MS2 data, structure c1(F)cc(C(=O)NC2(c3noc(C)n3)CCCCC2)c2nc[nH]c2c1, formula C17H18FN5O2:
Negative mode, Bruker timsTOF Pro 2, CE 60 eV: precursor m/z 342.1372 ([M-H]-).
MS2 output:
(83.025 1000)
(135.036 179)
(134.029 152)
(254.085 99)
(160.032 97)
(133.020 72)
(134.072 61)
(176.027 32)
(115.031 29)
(173.040 25)
CCS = 182.6
